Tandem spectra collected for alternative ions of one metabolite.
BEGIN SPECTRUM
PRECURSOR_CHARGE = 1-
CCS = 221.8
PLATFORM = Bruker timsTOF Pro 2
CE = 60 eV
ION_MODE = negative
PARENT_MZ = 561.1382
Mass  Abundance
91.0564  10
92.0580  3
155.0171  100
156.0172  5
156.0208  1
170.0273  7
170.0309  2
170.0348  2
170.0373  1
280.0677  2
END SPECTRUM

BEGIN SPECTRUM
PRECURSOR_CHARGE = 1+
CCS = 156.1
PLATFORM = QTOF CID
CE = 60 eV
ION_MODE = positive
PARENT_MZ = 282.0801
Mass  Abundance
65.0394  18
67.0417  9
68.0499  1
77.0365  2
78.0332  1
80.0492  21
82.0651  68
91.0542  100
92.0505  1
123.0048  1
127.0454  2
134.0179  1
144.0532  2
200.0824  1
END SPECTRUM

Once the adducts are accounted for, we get 281.0727 from 561.1382 as [2M-H]-; 281.0728 from 282.0801 as [M+H]+.
Q: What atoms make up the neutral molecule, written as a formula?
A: C13H15NO4S
Q: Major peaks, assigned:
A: from the [2M-H]- precursor, 170.0273 C7H8NO2S-, 155.0171 C7H7O2S-, 91.0564 C7H7-
Q: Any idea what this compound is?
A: (2S)-2-(4-methylbenzenesulfonamido)hex-5-ynoic acid
Q: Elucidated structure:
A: c1cc(C)ccc1S(=O)(=O)NC(CCC#C)C(=O)O
